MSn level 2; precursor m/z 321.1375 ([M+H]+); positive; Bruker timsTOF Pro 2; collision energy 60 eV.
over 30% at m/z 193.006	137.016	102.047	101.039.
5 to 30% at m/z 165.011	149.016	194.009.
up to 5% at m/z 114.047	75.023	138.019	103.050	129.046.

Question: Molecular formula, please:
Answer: C17H21ClN2O2
Question: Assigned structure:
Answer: c1(C(=O)N2CCCC(C(C)N)C2)oc2ccc(Cl)cc2c1C
